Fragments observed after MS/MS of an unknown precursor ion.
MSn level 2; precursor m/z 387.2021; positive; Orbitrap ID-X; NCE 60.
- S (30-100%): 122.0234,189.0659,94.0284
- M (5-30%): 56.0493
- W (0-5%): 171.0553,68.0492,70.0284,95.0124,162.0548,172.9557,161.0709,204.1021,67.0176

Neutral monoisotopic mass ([M+H]+): 387.2021 - 1.0073 = 386.1948 Da
We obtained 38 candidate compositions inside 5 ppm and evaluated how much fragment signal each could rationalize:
C14H27N8O3P +1.2 ppm, 96%
C20H26N4O4 -1.5 ppm, 99%
C13H23FN10O3 +2.5 ppm, 96%
C13H26N10O2S -3.3 ppm, 96%
Parsimony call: C20H26N4O4 (-1.5 ppm, RDBE 10) beats C14H27N8O3P, which covers the fragments equally but needs more heteroatom kinds.
Consistent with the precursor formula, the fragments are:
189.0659 C10H9N2O2+, loss of C10H18N2O2
171.0553 C10H7N2O+, loss of C10H20N2O3
122.0234 C6H4NO2+, loss of C14H23N3O2
94.0284 C5H4NO+, loss of C15H23N3O3
70.0284 C3H4NO+, loss of C17H23N3O3
68.0492 C4H6N+, loss of C16H21N3O4
56.0493 C3H6N+, loss of C17H21N3O4
Candidate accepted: CCc1nnc(C2CC(O)CN2C(=O)c2ccnc(OC3CCCCC3)c2)o1, C20H26N4O4.
